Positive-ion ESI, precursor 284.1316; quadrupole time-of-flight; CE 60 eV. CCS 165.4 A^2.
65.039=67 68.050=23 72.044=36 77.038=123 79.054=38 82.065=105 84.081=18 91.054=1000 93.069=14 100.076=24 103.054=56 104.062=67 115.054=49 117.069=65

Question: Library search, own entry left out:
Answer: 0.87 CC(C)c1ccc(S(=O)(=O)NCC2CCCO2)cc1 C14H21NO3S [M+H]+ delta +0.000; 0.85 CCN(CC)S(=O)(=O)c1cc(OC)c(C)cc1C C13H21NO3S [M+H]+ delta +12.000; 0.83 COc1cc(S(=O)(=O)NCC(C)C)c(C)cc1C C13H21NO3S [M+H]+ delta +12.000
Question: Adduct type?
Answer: [M+H]+
Question: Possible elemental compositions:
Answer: C14H21NO3S (+0.4 ppm), C7H21N7OS2 (-2.0 ppm), C9H22ClN5OS (+3.4 ppm); 22 CHNOPSFCl formulas within 10 ppm
Question: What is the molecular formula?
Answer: C14H21NO3S
Question: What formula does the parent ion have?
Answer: C14H22NO3S+
Question: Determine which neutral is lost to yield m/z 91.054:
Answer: C7H15NO3S
Question: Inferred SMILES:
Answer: CCCc1ccc(S(=O)(=O)N2CCC(O)CC2)cc1
